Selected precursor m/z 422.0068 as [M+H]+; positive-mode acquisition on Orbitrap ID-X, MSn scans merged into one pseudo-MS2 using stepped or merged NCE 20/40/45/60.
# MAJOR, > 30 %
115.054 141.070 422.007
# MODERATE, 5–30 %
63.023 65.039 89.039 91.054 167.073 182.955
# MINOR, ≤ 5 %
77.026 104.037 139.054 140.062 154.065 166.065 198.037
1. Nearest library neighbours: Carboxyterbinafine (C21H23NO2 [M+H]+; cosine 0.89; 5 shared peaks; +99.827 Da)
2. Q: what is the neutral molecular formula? C19H12BrN5S
3. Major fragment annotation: 141.070 C11H9+; 139.054 C11H7+; 91.054 C7H7+; 63.023 C5H3+
4. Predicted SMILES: Brc1cncc(-c2nnc3sc(Cc4cccc5ccccc45)nn23)c1
